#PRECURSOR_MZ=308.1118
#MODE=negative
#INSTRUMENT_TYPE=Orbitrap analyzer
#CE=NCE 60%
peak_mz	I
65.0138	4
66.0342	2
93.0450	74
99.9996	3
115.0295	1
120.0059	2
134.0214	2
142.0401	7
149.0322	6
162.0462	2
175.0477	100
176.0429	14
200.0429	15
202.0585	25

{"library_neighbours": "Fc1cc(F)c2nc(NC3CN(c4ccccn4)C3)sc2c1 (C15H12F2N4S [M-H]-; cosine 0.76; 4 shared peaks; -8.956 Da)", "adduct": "[M-H]-", "neutral_mass": "309.1201", "formula": "C14H14F3N5", "smiles": "FC(F)(F)c1cc(NC2CN(c3ccccn3)C2)nc(C)n1"}
